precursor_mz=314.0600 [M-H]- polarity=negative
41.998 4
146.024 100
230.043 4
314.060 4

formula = C15H13N3O3S
precursor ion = C15H12N3O3S-
groups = amide; imide; benzene ring; thiazole
smiles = O=C(CCCN1C(=O)c2ccccc2C1=O)Nc1nccs1
name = 4-(1,3-dioxo-2,3-dihydro-1H-isoindol-2-yl)-N-(1,3-thiazol-2-yl)butanamide
instrument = Orbitrap ID-X
collision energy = merged NCE 20/30/60
